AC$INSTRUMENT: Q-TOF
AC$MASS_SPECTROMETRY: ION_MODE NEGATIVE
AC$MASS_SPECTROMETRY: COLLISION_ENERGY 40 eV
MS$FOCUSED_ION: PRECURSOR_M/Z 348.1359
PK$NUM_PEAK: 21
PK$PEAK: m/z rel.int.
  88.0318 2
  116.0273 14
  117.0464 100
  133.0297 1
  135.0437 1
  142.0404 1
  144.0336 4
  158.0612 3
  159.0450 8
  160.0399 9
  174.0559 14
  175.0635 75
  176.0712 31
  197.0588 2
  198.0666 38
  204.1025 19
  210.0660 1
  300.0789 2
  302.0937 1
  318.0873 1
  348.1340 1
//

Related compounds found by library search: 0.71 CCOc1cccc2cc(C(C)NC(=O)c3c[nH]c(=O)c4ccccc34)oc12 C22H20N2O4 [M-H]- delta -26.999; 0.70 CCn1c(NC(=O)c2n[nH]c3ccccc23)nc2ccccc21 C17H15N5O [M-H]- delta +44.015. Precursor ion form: [M-H]-. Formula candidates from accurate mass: C13H25ClN5O2P (-0.8 ppm), C20H19N3O3 (+1.5 ppm), C9H25ClFN7O2S (-8.9 ppm), C17H20F5NO (-9.5 ppm); 65 CHNOPSFCl formulas within 10 ppm. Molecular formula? C20H19N3O3. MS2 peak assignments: 204.1025 C12H14NO2-; 176.0712 C10H10NO2-; 175.0635 C10H9NO2-; 174.0559 C10H8NO2-; 159.0450 C10H7O2-; 158.0612 C10H8NO-; 144.0336 C8H4N2O-; 117.0464 C7H5N2-. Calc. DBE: 13. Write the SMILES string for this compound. C(=O)(NC(C)c1cc2cccc(OCC)c2o1)c1n[nH]c2ccccc12.
